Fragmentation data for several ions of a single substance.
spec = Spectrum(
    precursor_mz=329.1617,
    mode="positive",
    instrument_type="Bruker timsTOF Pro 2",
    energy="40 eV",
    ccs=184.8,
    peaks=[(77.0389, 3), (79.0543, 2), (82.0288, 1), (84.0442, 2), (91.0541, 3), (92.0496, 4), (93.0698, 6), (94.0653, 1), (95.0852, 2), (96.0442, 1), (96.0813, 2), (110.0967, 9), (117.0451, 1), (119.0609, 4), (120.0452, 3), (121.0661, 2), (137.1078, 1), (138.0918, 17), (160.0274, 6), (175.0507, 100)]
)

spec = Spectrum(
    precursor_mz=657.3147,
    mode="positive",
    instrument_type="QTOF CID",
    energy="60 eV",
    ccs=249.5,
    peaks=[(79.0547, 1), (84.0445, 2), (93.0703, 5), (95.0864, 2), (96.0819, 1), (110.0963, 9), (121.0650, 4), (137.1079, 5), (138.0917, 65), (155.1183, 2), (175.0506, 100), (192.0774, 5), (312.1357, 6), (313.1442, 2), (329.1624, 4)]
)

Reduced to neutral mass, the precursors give 328.1544 from 329.1617 as [M+H]+, 328.1537 from 657.3147 as [2M+H]+.
- Which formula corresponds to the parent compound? C17H20N4O3
- Which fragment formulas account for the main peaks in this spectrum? from the [M+H]+ precursor, 175.0507 C9H7N2O2+; 160.0274 C8H4N2O2+; 138.0918 C8H12NO+; 110.0967 C7H12N+; 93.0698 C7H9+
- Top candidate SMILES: COc1cccc2c(C(=O)NC3CCC(=O)NC3C3CC3)n[nH]c12
